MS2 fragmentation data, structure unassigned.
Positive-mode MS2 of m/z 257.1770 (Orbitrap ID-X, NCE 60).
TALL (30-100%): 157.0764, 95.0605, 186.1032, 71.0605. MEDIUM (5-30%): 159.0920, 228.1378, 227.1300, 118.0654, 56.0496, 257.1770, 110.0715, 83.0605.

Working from [M+H]+: M = 257.1770 - 1.0073 = 256.1697 Da.
For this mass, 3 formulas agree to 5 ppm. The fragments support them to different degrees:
C12H21FN4O -0.8 ppm, 35%
C14H25ClN2 -3.5 ppm, 32%
C15H20N4 +3.6 ppm, 100%
Fragments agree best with C15H20N4, which has 8 rings plus double bonds and a +3.6 ppm error.
Working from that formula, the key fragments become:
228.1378 C13H16N4+, loss of C2H5
227.1300 C13H15N4+, loss of C2H6
118.0654 C8H8N+, loss of C7H13N3
Bond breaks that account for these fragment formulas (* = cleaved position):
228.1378 *N(c1ccccc1)c1cc(=NC)n(C)c(C)n1
227.1300 *N(c1ccccc1)c1cc(=NC)n(C)c(C)n1
118.0654 *N(CC)c1ccccc1
What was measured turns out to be CCN(c1ccccc1)c1cc(=NC)n(C)c(C)n1, i.e. C15H20N4.
